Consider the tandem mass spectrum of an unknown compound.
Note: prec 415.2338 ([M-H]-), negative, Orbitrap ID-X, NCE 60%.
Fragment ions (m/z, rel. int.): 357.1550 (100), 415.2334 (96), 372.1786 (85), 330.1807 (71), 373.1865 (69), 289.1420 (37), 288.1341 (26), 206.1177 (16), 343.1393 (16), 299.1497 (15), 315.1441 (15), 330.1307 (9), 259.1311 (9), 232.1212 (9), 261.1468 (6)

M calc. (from [M-H]-): 415.2338 + 1.0073 = 416.2411 Da
Searched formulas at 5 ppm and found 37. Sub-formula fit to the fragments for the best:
C17H33ClN8O2 -1.0 ppm, 97%
C12H30F2N10O4 -2.1 ppm, 93%
C22H32N4O4 -3.1 ppm, 100%
C15H32N10O2S -4.7 ppm, 98%
Note: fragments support C22H32N4O4 best. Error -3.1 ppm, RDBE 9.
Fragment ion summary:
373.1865 C19H25N4O4-, loss of propene (C3H6)
372.1786 C19H24N4O4-, loss of C3H7
357.1550 C18H21N4O4-, loss of C4H10
343.1393 C17H19N4O4-, loss of C5H12
330.1307 C16H18N4O4-, loss of C6H13
315.1441 C16H19N4O3-, loss of C6H12O
299.1497 C16H19N4O2-, loss of C6H12O2
Here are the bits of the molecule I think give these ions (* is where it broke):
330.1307 *n1c(=O)c2[nH]c(C34CCC(CCC(=O)O)(CC3)CC4)nc2n(*)c1=O
We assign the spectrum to Tonapofylline, formula C22H32N4O4, SMILES CCCn1c(=O)c2[nH]c(C34CCC(CCC(=O)O)(CC3)CC4)nc2n(CCC)c1=O.
Which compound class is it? Purines and purine derivatives
